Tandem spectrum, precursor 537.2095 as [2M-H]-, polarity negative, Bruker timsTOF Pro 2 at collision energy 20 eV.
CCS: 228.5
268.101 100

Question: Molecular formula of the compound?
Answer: C11H13F2N5O
Question: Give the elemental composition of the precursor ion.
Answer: C22H25F4N10O2-
Question: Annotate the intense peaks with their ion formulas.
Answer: 268.101 C11H12F2N5O-
